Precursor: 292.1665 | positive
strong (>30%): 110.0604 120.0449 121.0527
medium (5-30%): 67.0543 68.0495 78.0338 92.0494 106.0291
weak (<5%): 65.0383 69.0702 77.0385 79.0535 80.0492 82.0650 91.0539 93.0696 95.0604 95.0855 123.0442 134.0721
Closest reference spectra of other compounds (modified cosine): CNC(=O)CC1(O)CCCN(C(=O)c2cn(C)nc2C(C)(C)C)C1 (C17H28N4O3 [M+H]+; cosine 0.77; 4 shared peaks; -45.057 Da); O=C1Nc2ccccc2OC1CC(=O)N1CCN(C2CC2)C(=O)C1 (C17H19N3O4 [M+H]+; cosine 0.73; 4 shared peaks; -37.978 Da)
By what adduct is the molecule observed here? [M+H]+
Formulas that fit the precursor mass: C15H21N3O3 (+3.2 ppm), C10H22ClN7O (+6.1 ppm), C10H21F4N3O2 (+7.7 ppm), C8H18FN9O2 (+8.5 ppm), C15H24ClF2N (+9.2 ppm); 15 CHNOPSFCl formulas within 10 ppm
Formula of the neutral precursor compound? C15H21N3O3
Which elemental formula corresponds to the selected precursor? C15H22N3O3+
Formula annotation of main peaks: 110.0604 C6H8NO+; 92.0494 C6H6N+; 68.0495 C4H6N+
Suggested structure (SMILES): Cc1cc(-c2nnc(NCC3(C)CCOCC3)o2)c(C)o1
MS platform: Bruker timsTOF Pro 2
CE: 60 eV
Collision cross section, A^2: 173.2
